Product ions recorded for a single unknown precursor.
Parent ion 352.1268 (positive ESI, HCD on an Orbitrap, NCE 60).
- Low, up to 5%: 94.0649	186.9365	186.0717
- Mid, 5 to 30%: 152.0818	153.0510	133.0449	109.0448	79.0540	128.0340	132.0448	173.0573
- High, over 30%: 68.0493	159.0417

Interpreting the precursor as [M+H]+ gives M = 352.1268 - 1.0073, i.e. 351.1195 Da.
Of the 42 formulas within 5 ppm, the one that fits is C17H16F3N3O2 (+0.2 ppm, RDBE 10).
Interpretation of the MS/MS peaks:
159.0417 C8H6F3+, loss of C9H11N3O2
152.0818 C7H10N3O+, loss of C10H7F3O
132.0448 C8H6NO+, loss of C9H11F3N2O
109.0448 C7H6F+, loss of C10H11F2N3O2
94.0649 C6H8N+, loss of C11H9F3N2O2
79.0540 C6H7+, loss of C11H10F3N3O2
68.0493 C4H6N+, loss of C13H11F3N2O2
Interpreted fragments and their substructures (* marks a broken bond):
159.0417 *Cc1cccc(C(F)(F)F)c1
132.0448 *C(=O)NCc1cccc(*)c1
79.0540 *c1cccc(*)c1
68.0493 *C1CNC(*)C1
This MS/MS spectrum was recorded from O=C(NCc1cccc(C(F)(F)F)c1)c1ncoc1C1C2CNC1C2, which has the formula C17H16F3N3O2.
